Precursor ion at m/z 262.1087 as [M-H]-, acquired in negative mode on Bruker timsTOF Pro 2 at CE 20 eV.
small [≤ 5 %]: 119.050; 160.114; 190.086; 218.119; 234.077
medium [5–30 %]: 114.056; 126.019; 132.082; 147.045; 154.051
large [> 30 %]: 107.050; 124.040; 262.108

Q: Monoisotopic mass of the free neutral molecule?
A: 263.1158
Q: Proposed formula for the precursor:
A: C14H16NO4-
Q: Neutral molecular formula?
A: C14H17NO4
Q: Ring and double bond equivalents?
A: 7
Q: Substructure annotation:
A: carboxylic acid; amide; benzene ring
Q: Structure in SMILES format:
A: Cc1ccccc1OCC(=O)NC1(C(=O)O)CCC1
